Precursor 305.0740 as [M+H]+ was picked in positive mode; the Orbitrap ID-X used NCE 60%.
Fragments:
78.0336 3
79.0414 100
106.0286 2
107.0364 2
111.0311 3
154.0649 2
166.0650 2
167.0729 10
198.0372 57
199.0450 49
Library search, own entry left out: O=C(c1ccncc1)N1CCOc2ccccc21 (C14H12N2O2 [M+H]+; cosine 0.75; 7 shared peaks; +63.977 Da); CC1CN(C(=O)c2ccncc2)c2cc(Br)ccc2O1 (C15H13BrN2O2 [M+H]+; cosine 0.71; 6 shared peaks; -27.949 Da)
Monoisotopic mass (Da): 304.0670
Identify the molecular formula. C18H12N2OS
How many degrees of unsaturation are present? 14
Moieties: amide; benzene ring; pyridine
Top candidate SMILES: O=C(c1ccncc1)N1c2ccccc2Sc2ccccc21
